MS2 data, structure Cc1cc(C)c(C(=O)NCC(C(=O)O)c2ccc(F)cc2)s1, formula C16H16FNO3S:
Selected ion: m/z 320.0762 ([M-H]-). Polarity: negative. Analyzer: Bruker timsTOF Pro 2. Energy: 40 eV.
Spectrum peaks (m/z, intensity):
[70.996, 7];[111.028, 100];[154.034, 84]
CCS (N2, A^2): 248.8
